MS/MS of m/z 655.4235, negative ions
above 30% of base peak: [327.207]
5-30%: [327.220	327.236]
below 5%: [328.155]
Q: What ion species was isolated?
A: [2M-H]-
Q: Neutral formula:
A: C20H28N2O2
Q: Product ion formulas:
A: 327.207 C20H27N2O2-
Q: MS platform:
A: Bruker timsTOF Pro 2
Q: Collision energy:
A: 40 eV
Q: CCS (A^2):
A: 257.4
